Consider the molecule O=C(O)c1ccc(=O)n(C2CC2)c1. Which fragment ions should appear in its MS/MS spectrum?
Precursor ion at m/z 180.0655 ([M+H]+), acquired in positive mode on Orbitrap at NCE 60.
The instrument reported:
41.0384 [802] 51.0227 [397] 56.0492 [71] 66.0335 [105] 78.0334 [366] 79.0175 [251] 80.0491 [93] 94.0283 [119] 95.0124 [63] 96.0440 [77] 112.0389 [211] 140.0338 [999]
